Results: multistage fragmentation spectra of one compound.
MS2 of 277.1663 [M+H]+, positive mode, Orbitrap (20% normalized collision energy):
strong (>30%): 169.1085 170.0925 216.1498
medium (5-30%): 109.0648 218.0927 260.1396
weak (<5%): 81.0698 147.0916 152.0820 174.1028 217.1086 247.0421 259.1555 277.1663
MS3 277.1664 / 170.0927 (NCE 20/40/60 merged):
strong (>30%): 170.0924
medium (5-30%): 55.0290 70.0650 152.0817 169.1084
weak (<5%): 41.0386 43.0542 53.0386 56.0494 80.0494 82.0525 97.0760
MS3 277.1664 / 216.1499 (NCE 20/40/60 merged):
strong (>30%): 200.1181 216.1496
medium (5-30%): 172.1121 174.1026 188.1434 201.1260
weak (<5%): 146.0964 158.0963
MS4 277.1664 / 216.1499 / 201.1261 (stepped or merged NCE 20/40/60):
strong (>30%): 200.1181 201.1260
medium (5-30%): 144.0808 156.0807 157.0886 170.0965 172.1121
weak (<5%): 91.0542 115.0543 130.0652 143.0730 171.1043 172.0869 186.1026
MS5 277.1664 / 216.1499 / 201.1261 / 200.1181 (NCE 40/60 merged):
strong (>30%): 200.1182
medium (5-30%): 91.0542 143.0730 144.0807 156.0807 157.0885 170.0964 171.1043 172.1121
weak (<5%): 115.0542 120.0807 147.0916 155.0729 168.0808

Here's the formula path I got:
C14H21N4O2+, minus CH3NO2 gives C13H18N3+, minus CH3 gives C12H15N3+, minus H gives C12H14N3+
{"formula": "C14H20N4O2", "smiles": "CC#CCCCC(=O)Nc1c(C(N)=O)n[nH]c1C(C)C"}
